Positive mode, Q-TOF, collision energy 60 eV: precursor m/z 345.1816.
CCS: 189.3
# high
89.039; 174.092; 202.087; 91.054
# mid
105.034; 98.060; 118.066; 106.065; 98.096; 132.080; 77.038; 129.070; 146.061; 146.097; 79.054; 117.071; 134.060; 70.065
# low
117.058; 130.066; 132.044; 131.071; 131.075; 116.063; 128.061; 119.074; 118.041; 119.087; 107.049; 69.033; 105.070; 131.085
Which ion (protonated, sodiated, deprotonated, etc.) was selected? [M+H]+
Identify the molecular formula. C19H24N2O4
Please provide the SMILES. c1cc(CN2CCCC2=O)ccc1C(=O)NC1(C(=O)O)CCCCC1
